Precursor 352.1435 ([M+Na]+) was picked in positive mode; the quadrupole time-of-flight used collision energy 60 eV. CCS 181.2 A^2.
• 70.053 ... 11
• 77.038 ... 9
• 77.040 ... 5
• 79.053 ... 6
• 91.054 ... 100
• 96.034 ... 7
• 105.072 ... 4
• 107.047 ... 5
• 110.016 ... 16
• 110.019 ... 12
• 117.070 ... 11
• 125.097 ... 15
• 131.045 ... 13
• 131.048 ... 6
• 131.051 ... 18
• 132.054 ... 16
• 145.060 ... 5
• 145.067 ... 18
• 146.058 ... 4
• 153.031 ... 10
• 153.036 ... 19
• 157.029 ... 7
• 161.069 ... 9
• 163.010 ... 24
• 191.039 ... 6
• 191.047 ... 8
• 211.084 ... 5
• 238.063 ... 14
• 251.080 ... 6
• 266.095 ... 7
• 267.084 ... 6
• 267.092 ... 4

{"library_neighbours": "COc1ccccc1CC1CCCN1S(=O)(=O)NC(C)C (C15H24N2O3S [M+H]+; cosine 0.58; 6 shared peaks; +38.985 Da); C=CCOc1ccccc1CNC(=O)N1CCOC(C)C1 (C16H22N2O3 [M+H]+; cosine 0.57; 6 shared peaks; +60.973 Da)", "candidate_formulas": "C18H20FN3O2 (+1.0 ppm), C15H21F2N3O3 (-2.5 ppm), C16H25FNO3P (-4.0 ppm); 39 CHNOPSFCl formulas within 10 ppm", "formula": "C18H20FN3O2", "fragments": "110.019 C3H5NNaO2+, 91.054 C7H7+, 70.053 C3H6N2+", "rdbe": "10", "smiles": "Cc1ccc(CNC(=O)NCC(=O)Nc2cc(F)ccc2C)cc1", "name": "N-(5-fluoro-2-methylphenyl)-2-({[(4-methylphenyl)methyl]carbamoyl}amino)acetamide"}
